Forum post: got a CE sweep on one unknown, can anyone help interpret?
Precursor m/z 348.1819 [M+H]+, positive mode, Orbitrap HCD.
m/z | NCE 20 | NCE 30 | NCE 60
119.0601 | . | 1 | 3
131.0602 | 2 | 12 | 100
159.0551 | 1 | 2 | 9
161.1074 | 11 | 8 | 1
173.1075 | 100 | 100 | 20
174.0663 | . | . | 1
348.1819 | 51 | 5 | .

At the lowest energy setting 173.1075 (C11H13N2+) is the base peak; at the highest, 131.0602 (C8H7N2+) is.
Fragment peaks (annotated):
173.1075 C11H13N2+, 161.1074 C10H13N2+, 131.0602 C8H7N2+
Q: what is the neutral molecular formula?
C20H21N5O
What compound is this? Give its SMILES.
CC(C)n1cnc2cc(CNC(=O)c3nn(C)c4ccccc34)ccc21
Compound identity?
1-METHYL-N-{[1-(PROPAN-2-YL)-1H-1,3-BENZODIAZOL-5-YL]METHYL}-1H-INDAZOLE-3-CARBOXAMIDE
